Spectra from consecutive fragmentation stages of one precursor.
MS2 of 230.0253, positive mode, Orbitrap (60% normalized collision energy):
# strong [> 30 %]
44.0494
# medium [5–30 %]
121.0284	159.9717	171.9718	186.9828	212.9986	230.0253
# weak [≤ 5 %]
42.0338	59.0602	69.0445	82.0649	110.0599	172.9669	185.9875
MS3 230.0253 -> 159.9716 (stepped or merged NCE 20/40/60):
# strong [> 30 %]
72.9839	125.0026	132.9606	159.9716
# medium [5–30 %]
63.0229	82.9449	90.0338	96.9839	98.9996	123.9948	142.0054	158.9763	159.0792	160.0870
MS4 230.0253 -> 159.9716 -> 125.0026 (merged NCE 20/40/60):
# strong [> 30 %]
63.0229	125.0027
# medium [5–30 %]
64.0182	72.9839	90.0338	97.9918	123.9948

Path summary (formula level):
C9H10Cl2N3+ -(C3H6N2)-> C6H4Cl2N+ -(Cl)-> C6H4ClN+
{"adduct": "[M+H]+", "formula": "C9H9Cl2N3", "smiles": "Clc1cccc(Cl)c1NC1=NCCN1", "name": "clonidine"}
